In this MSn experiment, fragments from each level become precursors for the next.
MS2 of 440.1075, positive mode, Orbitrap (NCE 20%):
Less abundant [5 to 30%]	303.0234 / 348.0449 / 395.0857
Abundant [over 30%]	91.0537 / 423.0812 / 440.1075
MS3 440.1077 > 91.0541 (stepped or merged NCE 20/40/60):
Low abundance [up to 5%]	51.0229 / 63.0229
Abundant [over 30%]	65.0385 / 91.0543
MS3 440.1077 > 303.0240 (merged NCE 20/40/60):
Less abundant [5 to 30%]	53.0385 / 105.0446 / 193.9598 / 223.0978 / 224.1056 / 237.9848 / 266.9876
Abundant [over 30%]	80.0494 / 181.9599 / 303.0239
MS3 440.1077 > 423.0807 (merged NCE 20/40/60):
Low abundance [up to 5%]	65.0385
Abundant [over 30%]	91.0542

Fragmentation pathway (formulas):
C21H23BrN5O+ -(C14H16BrN5O)-> C7H7+
C21H23BrN5O+ -(C8H11NO)-> C13H12BrN4+
C21H23BrN5O+ -(H3N)-> C21H20BrN4O+
In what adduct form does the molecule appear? [M+H]+. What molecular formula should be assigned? C21H22BrN5O. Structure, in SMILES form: NC(=O)C1CCN(c2nnc(-c3cccc(Br)c3)n2Cc2ccccc2)CC1. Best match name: 1-[4-benzyl-5-(3-bromophenyl)-4H-1,2,4-triazol-3-yl]piperidine-4-carboxamide.
